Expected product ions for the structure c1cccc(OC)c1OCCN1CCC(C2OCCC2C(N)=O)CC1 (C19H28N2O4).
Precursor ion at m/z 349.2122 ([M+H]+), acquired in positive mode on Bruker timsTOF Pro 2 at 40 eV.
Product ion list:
strong (>30%): 84.081 [C5H10N+] 154.123 [C9H16NO+] 211.145 [C11H19N2O2+] 225.161 [C12H21N2O2+] 349.214 [C19H29N2O4+]
medium (5-30%): 122.097 [C8H12N+] 153.079 [C8H11NO2+] 170.106 [C8H14N2O2+] 180.103 [C10H14NO2+] 180.139 [C11H18NO+] 208.134 [C12H18NO2+] 332.187 [C19H26NO4+]
CCS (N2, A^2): 182.7
